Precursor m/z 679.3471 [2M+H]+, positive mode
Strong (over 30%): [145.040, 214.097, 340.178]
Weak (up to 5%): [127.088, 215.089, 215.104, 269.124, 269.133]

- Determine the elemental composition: C18H21N5O2
- Which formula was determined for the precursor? C36H43N10O4+
- Identify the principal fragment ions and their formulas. 340.178 C18H22N5O2+; 214.097 C12H12N3O+; 145.040 C8H5N2O+
- What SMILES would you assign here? COc1c(C2CCCN2C(=O)c2cccc3[nH]ncc23)c(C)nn1C
- Which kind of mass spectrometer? Bruker timsTOF Pro 2
- CE: 40 eV
- Collision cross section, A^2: 252.7
